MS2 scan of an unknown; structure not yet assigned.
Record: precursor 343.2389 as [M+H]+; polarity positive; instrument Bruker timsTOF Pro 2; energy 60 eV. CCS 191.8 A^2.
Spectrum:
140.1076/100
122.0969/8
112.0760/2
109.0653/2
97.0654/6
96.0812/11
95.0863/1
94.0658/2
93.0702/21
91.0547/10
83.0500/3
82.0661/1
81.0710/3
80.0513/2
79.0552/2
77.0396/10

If [M+H]+ is correct, the neutral compound is 343.2389 - 1.0073 = 342.2316 Da.
Mass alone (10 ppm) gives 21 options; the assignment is C21H30N2O2, error +2.6 ppm, RDBE 8.
Working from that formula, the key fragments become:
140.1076 C8H14NO+, loss of C13H17NO
96.0812 C6H10N+, loss of C15H21NO2
93.0702 C7H9+, loss of C14H22N2O2
91.0547 C7H7+, loss of C14H24N2O2; benzyl/tropylium
77.0396 C6H5+, loss of C15H26N2O2; phenyl
Best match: O=C(CN1CCC2CCC(O)C21)N1CCC(Cc2ccccc2)CC1 [C21H30N2O2]
